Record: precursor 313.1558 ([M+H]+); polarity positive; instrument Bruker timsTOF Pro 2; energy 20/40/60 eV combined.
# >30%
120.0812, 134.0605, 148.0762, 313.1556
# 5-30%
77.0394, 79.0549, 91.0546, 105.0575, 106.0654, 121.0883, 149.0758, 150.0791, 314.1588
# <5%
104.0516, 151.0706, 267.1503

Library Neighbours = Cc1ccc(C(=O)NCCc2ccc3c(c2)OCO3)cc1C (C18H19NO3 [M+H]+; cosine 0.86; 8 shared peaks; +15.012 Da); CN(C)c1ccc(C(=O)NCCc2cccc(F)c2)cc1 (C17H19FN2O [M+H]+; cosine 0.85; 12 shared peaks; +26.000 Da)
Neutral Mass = 312.1474
Candidate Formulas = C16H25O4P (-1.7 ppm), C18H20N2O3 (+3.6 ppm), C9H25N6O2PS (-3.9 ppm), C23H20O (-9.3 ppm); 36 CHNOPSFCl formulas within 10 ppm
Formula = C18H20N2O3
Precursor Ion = C18H21N2O3+
Fragments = 150.0791 C8H10N2O+, 148.0762 C9H10NO+, 134.0605 C8H8NO+, 120.0812 C8H10N+, 106.0654 C7H8N+, 105.0575 C7H7N+, 79.0549 C6H7+, 77.0394 C6H5+
Groups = carboxylic acid, amide, aniline nitrogen, benzene ring
Smiles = CN(C)c1cccc(C(=O)NC(Cc2ccccc2)C(=O)O)c1
